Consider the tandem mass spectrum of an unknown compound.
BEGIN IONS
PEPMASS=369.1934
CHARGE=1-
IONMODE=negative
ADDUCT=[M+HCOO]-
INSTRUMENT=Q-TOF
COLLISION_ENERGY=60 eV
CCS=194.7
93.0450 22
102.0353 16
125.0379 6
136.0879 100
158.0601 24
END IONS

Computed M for [M+HCOO]-: 369.1934 - 44.9982 = 324.1952
Even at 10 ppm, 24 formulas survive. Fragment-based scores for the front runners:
C19H24N4O +0.6 ppm, 100%
C16H25FN4O2 -3.0 ppm, 100%
C17H29N2O2P -4.5 ppm, 100%
C12H21FN10 +5.3 ppm, 100%
The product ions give C19H24N4O and C12H21FN10 the same support; formula: C19H24N4O (+0.6 ppm, RDBE 10).
Fragment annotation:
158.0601 C10H8NO-, loss of C10H17N3O2
136.0879 C7H10N3-, loss of C13H15NO3
102.0353 C7H4N-, loss of C13H21N3O3
93.0450 C5H5N2-, loss of C15H20N2O3
Bond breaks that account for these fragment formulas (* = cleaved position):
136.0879 *NC1CCc2[nH]ncc2C1
102.0353 *NC(*)c1ccccc1
The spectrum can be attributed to 1-[cyclobutyl(phenyl)methyl]-3-(4,5,6,7-tetrahydro-1H-indazol-5-yl)urea, C19H24N4O, c1cccc(C(NC(=O)NC2CCc3[nH]ncc3C2)C2CCC2)c1.
